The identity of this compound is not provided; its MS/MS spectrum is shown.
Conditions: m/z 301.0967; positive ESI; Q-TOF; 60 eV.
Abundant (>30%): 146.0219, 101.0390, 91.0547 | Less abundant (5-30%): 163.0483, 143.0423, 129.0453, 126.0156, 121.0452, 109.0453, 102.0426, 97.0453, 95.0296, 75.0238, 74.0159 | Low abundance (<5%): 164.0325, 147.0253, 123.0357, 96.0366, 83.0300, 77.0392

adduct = [M+H]+
precursor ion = C14H13F4N2O+
formula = C14H12F4N2O
rdbe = 8
smiles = OCC(Nc1ccc(C(F)(F)F)cn1)c1cccc(F)c1
